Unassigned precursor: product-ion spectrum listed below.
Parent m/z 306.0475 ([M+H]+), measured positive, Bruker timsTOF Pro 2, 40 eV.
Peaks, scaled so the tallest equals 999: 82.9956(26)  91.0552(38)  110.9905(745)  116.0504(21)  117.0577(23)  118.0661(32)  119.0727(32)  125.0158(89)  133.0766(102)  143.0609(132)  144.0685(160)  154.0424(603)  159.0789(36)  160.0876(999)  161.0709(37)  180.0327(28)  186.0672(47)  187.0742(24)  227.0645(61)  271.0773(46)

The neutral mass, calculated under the [M+H]+ assumption, is 306.0475 - 1.0073 = 305.0402 Da.
Mass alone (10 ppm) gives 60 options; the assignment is C14H12ClN3OS, error +4.1 ppm, RDBE 10.
The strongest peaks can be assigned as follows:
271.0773 C14H13N3OS+, loss of a chlorine radical (Cl)
160.0876 C9H10N3+, loss of C5H3ClOS
154.0424 C8H9ClN+, loss of C6H4N2OS
125.0158 C7H6Cl+, loss of C7H7N3OS; chlorobenzyl
119.0727 C8H9N+, loss of C6H4ClN2OS
118.0661 C8H8N+, loss of C6H5ClN2OS
91.0552 C7H7+, loss of C7H6ClN3OS
Substructure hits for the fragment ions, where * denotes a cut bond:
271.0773 *c1cccc(NCc2noc(-c3cccs3)n2)c1C
154.0424 *CNc1cccc(Cl)c1C
125.0158 *c1cccc(Cl)c1C
119.0727 *CNc1cccc(*)c1C
Compound: 3-chloro-2-methyl-N-{[5-(thiophen-2-yl)-1,2,4-oxadiazol-3-yl]methyl}aniline. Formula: C14H12ClN3OS. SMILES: c1cc(Cl)c(C)c(NCc2noc(-c3cccs3)n2)c1.
